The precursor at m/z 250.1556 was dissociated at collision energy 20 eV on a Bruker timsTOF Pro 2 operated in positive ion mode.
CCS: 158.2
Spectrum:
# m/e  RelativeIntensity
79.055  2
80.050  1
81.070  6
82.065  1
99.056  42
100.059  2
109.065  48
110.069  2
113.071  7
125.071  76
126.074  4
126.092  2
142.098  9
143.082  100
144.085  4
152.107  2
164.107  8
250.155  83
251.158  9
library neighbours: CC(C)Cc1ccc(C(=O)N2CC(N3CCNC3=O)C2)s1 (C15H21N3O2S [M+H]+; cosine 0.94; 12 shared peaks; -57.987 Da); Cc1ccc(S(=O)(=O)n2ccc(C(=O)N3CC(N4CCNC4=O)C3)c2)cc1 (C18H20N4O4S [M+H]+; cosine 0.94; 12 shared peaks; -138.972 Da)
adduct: [M+H]+
neutral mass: 249.1477
candidate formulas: C10H20FN3O3 (-2.2 ppm), C13H19N3O2 (+2.4 ppm), C8H20ClN7 (+5.8 ppm); 5 CHNOPSFCl formulas within 10 ppm
formula: C13H19N3O2
groups: amide, urea
smiles: O=C(C1C2CCCC21)N1CC(N2CCNC2=O)C1
name: 1-(1-{bicyclo[3.1.0]hexane-6-carbonyl}azetidin-3-yl)imidazolidin-2-one
